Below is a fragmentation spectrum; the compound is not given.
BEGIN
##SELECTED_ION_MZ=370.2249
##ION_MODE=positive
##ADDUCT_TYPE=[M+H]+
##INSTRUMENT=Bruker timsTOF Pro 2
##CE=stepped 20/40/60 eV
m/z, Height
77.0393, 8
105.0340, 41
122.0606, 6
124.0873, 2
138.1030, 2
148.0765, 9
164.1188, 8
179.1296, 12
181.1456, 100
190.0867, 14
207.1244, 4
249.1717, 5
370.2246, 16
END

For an [M+H]+ ion, the uncharged species has mass 370.2249 - 1.0073 = 369.2176 Da.
Taking C20H27N5O2 from the 34 candidates at 10 ppm (+3.1 ppm error, RDBE 10).
Main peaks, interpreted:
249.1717 C13H21N4O+, loss of C7H7NO
190.0867 C11H12NO2+, loss of C9H16N4
181.1456 C9H17N4+, loss of C11H11NO2
179.1296 C9H15N4+, loss of C11H13NO2
164.1188 C9H14N3+, loss of C11H14N2O2
148.0765 C9H10NO+, loss of C11H18N4O
122.0606 C7H8NO+, loss of C13H20N4O
105.0340 C7H5O+, loss of C13H23N5O; benzoyl
77.0393 C6H5+, loss of C14H23N5O2; phenyl
Note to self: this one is CCc1nc(C2CCN(C(=O)CC(C)NC(=O)c3ccccc3)CC2)n[nH]1, C20H27N5O2.
